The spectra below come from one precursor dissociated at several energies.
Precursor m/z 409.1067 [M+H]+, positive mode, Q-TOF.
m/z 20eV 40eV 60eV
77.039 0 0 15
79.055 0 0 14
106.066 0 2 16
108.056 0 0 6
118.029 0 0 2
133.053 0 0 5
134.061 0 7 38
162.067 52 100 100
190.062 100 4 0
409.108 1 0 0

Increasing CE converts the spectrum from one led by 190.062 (C9H8N3O2+) to one led by 162.067 (C8H8N3O+).
{"fragments": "190.062 C9H8N3O2+, 162.067 C8H8N3O+, 134.061 C8H8NO+, 106.066 C7H8N+, 79.055 C6H7+, 77.039 C6H5+", "formula": "C21H17ClN4O3", "smiles": "c1(C)[nH]c2ccnn2c(=O)c1CC(=O)Nc1ccc(Oc2ccccc2Cl)cc1"}
